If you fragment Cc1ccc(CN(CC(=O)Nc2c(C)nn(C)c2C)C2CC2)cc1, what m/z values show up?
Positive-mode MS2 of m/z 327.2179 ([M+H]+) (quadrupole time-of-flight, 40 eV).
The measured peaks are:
152.0823 = 4
145.0654 = 12
105.0703 = 100
103.0546 = 5
79.0546 = 6
77.0390 = 5
